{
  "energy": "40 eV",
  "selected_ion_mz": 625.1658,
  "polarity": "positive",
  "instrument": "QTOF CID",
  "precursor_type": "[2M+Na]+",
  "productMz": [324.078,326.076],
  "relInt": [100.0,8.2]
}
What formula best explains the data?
C15H15N3O2S
Ring/double-bond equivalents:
10
